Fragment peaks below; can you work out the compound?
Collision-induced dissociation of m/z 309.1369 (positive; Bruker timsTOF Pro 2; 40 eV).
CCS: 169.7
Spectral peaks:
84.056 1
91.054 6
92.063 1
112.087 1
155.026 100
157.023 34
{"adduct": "[M+H]+", "precursor_ion": "C16H22ClN2O2+", "fragments": "155.026 C8H8ClO+; 91.054 C7H7+", "diagnostic_ions": "91.054 = benzyl/tropylium", "formula": "C16H21ClN2O2", "rdbe": "7", "name": "4-({[(2-chloro-4-methoxyphenyl)methyl]amino}methyl)-1-cyclopropylpyrrolidin-2-one", "smiles": "COc1ccc(CNCC2CC(=O)N(C3CC3)C2)c(Cl)c1"}
